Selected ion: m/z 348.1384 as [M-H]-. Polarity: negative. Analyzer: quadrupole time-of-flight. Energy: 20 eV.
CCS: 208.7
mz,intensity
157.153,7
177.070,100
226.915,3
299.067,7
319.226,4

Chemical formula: C17H23N3O3S. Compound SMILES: NS(=O)(=O)CC1CCN(C(=O)NC2C3Cc4ccccc4C32)CC1.
